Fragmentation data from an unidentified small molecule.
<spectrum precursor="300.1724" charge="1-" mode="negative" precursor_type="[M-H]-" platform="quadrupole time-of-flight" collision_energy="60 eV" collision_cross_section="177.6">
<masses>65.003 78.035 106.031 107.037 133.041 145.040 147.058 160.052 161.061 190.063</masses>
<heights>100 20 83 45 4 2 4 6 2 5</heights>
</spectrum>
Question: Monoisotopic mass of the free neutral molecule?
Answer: 301.1790
Question: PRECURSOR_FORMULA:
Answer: C17H22N3O2-
Question: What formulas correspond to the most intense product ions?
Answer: 190.063 C9H8N3O2-, 160.052 C8H6N3O-, 133.041 C7H5N2O-, 78.035 C5H4N-, 65.003 C4HO-
Question: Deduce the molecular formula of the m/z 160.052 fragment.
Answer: C8H6N3O-
Question: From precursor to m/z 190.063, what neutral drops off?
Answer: C8H14
Question: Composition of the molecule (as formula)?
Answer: C17H23N3O2
Question: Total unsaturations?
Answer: 8
Question: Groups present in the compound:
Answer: amide; pyridine; long alkyl chain
Question: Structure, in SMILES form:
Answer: Cc1cc(C(=O)NC2CCCCCCC2)c2c(C)noc2n1
